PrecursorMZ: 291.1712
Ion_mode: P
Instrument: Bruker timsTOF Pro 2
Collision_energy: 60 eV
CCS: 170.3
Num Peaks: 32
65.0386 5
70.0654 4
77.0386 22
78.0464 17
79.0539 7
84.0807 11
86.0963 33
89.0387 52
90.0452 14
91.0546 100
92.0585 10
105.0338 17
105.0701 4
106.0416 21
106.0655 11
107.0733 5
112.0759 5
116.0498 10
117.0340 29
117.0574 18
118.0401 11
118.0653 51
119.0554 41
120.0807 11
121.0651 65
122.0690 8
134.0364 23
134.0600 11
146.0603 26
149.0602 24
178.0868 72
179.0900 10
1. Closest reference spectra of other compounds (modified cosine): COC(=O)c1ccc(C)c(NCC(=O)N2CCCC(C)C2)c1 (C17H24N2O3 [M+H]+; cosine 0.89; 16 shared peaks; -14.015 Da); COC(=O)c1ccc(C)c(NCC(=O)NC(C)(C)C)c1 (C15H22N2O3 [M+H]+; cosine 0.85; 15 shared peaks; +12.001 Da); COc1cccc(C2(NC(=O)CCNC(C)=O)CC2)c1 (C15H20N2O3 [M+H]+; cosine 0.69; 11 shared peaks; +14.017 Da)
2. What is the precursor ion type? [M+H]+
3. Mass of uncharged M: 290.1630
4. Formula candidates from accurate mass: C16H22N2O3 (+3.0 ppm), C15H27ClO3 (-3.3 ppm), C16H22F4 (-6.3 ppm), C9H19FN8O2 (+8.4 ppm), C16H25ClF2 (+9.1 ppm); 15 CHNOPSFCl formulas within 10 ppm
5. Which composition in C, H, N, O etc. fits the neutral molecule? C16H22N2O3
6. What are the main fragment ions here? 178.0868 C10H12NO2+; 146.0603 C9H8NO+; 121.0651 C8H9O+; 118.0653 C8H8N+; 117.0340 C8H5O+; 91.0546 C7H7+; 89.0387 C7H5+; 86.0963 C5H12N+
7. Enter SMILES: COC(=O)c1ccc(C)c(NCC(=O)N2CCCCC2)c1
